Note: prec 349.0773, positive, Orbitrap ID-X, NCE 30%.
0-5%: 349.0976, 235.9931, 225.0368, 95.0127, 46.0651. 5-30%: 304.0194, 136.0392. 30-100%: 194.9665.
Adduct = [M+H]+
Formula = C17H17ClN2O2S
Groups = amide; tertiary amine; benzene ring; furan; thiophene; aryl chloride
Smiles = CN(C)C(CNC(=O)c1sc2ccccc2c1Cl)c1ccco1
